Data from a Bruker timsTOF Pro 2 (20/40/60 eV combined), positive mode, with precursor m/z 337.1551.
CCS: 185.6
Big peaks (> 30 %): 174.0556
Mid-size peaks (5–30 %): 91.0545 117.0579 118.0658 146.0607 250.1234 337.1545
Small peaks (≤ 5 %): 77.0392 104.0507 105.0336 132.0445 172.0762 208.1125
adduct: [M+H]+
neutral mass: 336.1474
fragments: 174.0556 C10H8NO2+, 146.0607 C9H8NO+, 118.0658 C8H8N+, 117.0579 C8H7N+, 91.0545 C7H7+
formula: C20H20N2O3
rdbe: 12
smiles: O=C1CCc2cc(C(=O)N3CCOC(c4ccccc4)C3)ccc2N1
